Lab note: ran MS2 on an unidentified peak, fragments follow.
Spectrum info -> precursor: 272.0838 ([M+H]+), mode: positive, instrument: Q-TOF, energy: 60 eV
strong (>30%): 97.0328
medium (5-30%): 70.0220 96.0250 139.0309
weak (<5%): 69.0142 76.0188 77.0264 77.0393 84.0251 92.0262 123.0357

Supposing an [M+H]+ ion, M works out to 272.0838 - 1.0073 = 271.0765 Da.
Taking C14H10FN3O2 from the 26 candidates at 10 ppm (+3.0 ppm error, RDBE 11).
Reading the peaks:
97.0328 C5H4FN+, loss of C9H7N2O2
96.0250 C5H3FN+, loss of C9H8N2O2
Assign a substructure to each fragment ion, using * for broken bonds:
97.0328 *c1ccncc1F
96.0250 *c1ccncc1F
With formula C14H10FN3O2, the structure that explains the spectrum is COc1cccc(-c2noc(-c3ccncc3F)n2)c1.
